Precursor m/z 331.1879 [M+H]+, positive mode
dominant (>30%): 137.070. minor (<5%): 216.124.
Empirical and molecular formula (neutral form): C16H22N6O2. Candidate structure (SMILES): CC(=O)Nc1cnn(C2CCN(C(=O)c3c(C)nn(C)c3C)C2)c1. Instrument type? Orbitrap ID-X. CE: 60% (normalized).
